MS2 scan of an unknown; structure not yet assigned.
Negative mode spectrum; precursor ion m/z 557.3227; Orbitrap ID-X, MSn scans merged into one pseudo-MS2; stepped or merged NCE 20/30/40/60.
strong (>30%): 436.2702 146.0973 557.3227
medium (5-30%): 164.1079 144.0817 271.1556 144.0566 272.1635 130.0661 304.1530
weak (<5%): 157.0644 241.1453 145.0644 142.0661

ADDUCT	[M-H]-
FORMULA	C32H42N6O3
SMILES	Cc1ccc(CCCO)c(NCc2ccc3nc(NCCCN4CCOCC4)n(Cc4nc(C)ccc4O)c3c2)c1
